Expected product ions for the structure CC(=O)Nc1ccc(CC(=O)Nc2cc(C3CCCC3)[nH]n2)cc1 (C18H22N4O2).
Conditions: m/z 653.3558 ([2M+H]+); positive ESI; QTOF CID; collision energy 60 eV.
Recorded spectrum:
106.0658: 21, 148.0760: 85, 152.1191: 46, 285.1697: 2, 309.1718: 12, 327.1826: 100
Collision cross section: 248.5
